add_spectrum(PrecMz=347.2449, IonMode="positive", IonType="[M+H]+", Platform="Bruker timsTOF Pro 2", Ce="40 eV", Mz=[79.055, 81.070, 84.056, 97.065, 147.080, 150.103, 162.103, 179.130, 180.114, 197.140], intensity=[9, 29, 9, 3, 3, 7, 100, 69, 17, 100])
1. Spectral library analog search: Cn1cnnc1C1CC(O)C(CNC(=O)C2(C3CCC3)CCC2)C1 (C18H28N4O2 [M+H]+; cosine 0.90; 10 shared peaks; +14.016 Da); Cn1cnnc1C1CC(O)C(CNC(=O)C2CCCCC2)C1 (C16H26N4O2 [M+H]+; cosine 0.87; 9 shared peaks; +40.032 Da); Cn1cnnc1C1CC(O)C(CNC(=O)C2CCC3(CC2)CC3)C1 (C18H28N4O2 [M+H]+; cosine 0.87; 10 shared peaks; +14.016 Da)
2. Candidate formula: C19H30N4O2
3. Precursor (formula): C19H31N4O2+
4. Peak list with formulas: 197.140 C9H17N4O+; 180.114 C9H14N3O+; 179.130 C9H15N4+; 162.103 C9H12N3+; 150.103 C8H12N3+; 84.056 C3H6N3+; 81.070 C6H9+; 79.055 C6H7+
5. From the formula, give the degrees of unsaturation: 7
6. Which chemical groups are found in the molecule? amide; alcohol
7. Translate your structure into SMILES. Cn1cnnc1C1CC(O)C(CNC(=O)C(C2CCC2)C2CCC2)C1
